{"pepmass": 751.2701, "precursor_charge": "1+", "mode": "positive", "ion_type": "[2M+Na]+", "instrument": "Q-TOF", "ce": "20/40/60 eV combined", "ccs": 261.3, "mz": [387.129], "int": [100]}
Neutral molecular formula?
C19H19F3N2O2
